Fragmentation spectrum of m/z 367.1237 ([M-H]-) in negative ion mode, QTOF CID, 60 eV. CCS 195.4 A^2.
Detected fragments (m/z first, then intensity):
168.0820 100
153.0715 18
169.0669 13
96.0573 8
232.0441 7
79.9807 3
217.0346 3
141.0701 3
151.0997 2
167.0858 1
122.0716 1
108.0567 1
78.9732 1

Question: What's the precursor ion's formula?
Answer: C19H19N4O2S-
Question: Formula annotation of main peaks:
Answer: 232.0441 C12H10NO2S-; 153.0715 C12H9-; 96.0573 C4H6N3-
Question: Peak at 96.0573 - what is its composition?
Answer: C4H6N3-
Question: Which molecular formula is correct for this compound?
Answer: C19H20N4O2S
Question: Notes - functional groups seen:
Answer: sulfonamide; benzene ring
Question: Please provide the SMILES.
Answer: Cc1nc2n(n1)CC(NS(=O)(=O)c1ccc(-c3ccccc3)cc1)CC2
